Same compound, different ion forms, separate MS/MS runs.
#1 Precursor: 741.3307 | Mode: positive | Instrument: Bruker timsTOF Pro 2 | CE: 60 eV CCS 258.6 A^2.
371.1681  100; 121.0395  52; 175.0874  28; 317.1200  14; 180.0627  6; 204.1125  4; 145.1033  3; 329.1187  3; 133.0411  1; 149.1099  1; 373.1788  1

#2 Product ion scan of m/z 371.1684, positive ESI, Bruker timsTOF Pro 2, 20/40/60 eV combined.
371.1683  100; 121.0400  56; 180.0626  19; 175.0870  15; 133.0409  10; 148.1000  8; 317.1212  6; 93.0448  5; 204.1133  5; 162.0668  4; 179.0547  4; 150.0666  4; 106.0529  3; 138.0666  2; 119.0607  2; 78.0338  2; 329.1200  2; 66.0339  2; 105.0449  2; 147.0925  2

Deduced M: 370.1617 from 741.3307 as [2M+H]+, 370.1611 from 371.1684 as [M+H]+.
Formula	C20H20F2N4O
Fragments	from the [2M+H]+ precursor, 371.1681 C20H21F2N4O+, 317.1200 C19H14FN4+, 121.0395 C6H5N2O+
Smiles	O=C(NCCc1c[nH]c2cc(F)cc(F)c12)c1ccc(NCC2CC2)nc1
